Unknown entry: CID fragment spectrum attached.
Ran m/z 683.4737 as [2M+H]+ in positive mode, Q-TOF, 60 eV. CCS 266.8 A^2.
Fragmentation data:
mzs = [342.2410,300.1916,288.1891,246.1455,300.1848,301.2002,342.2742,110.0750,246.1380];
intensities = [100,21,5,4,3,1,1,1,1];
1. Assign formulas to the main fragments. 342.2410 C18H28N7+; 300.1916 C15H22N7+; 246.1455 C11H16N7+
2. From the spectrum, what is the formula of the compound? C18H27N7
3. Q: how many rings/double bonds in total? 9
4. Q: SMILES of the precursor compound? CC(C)n1cnnc1C1CCN(c2cc(NCC3CC3)ncn2)CC1
